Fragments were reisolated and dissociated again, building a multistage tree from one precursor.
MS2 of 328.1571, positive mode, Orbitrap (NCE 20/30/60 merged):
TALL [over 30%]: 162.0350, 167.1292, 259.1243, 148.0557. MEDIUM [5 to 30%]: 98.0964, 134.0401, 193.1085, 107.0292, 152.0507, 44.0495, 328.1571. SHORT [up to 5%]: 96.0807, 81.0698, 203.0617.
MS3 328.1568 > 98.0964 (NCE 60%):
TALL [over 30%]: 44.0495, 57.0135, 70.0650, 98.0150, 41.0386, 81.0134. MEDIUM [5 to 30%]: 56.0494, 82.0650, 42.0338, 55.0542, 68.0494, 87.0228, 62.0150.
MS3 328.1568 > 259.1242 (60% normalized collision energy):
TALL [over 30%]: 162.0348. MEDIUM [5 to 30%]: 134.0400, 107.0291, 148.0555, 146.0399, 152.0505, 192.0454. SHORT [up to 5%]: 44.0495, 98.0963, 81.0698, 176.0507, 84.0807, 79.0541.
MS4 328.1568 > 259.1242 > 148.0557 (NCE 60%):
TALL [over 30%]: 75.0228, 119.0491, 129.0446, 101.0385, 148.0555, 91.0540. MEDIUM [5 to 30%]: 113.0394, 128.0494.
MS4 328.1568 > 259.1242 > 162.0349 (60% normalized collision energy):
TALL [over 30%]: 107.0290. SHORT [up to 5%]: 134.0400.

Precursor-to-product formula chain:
C17H19FN5O+ -(C11H7FN4O)-> C6H12N+
C17H19FN5O+ -(C2H3N3)-> C15H16FN2O+ -(C6H11N)-> C9H5FNO+
Question: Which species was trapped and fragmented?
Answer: [M+H]+
Question: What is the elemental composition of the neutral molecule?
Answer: C17H18FN5O
Question: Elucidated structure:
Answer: O=C(c1cc2cc(F)ccc2[nH]1)N1CCCC(Cn2ccnn2)C1
